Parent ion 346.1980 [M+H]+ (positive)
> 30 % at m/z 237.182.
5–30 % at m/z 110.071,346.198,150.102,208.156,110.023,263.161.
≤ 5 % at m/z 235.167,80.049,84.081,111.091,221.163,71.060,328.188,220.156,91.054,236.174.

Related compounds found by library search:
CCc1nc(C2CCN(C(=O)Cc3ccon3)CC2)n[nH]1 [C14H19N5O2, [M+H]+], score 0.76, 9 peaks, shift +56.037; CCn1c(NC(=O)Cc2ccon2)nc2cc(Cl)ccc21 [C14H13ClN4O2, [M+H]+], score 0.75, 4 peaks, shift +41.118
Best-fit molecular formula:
C16H23N7O2
Formula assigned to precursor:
C16H24N7O2+
Product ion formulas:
263.161 C12H19N6O+, 237.182 C11H21N6+, 235.167 C11H19N6+, 208.156 C10H18N5+, 110.023 C5H4NO2+
Structure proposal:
Cc1oncc1C(=O)NCc1nc(N(C)C)nc(N2CCCCC2)n1
Instrument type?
Orbitrap ID-X
Collision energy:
NCE 45%
